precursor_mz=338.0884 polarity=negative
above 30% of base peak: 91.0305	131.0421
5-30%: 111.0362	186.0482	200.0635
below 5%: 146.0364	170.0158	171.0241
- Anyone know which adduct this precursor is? [M-H]-
- What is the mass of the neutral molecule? 339.0950
- Which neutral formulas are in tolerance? C8H18Cl2F3N7 (+1.2 ppm), C16H16ClF2N3O (+2.0 ppm), C11H21F4NO2S2 (+2.0 ppm), C14H18FN5S2 (-9.1 ppm), C10H15F2N5O6 (-9.9 ppm); 73 CHNOPSFCl formulas within 10 ppm
- Identify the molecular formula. C16H16ClF2N3O
- Looking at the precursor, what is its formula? C16H15ClF2N3O-
- Fragment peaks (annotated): 131.0421 C5H5F2N2-, 111.0362 C5H4FN2-, 91.0305 C5H3N2-
- Assign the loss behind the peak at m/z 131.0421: C11H10ClNO
- Which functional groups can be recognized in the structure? amide; benzene ring; pyrazole; aryl chloride
- Give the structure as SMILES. Cn1cc(C(=O)NC2CC(c3ccccc3Cl)C2)c(C(F)F)n1
- Identify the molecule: 3-(difluoromethyl)-1-methyl-N-[(1r,3r)-3-(2-chlorophenyl)cyclobutyl]-1H-pyrazole-4-carboxamide
- MS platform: Bruker timsTOF Pro 2
- Collision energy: 40 eV
- CCS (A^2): 184.2
